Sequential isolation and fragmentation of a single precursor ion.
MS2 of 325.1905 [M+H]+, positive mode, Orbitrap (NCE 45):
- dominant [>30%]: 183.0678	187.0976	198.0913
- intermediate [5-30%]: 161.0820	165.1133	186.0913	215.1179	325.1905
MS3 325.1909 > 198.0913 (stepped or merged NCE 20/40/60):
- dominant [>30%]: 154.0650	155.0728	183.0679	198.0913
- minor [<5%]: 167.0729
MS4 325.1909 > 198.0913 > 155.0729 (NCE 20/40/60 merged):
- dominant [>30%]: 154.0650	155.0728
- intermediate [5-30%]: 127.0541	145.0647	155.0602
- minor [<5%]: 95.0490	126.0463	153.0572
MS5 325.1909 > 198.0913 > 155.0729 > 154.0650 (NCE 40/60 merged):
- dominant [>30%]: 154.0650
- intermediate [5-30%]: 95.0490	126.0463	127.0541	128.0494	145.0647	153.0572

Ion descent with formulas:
C20H25N2O2+ -(C7H13NO)-> C13H12NO+ -(C2H3O)-> C11H9N+ -(H)-> C11H8N+
{"formula": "C20H24N2O2", "smiles": "n1cccc(CNC(=O)CC2CCCC2)c1-c1ccc(OC)cc1", "name": "2-CYCLOPENTYL-N-{[2-(4-METHOXYPHENYL)PYRIDIN-3-YL]METHYL}ACETAMIDE"}
